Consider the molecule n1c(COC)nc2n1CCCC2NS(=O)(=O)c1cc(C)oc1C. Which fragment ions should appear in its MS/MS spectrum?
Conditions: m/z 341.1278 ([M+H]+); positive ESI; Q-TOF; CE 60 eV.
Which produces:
- strong: 68.0497 [C4H6N+] / 82.0400 [C3H4N3+] / 83.0479 [C5H7O+] / 110.0604 / 134.0720 [C7H8N3+] / 136.0873 [C7H10N3+] / 149.0830 [C7H9N4+] / 150.0902 / 201.1138
- medium: 84.0553 [C3H6N3+] / 95.0494 [C6H7O+] / 111.0445
CCS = 178.4
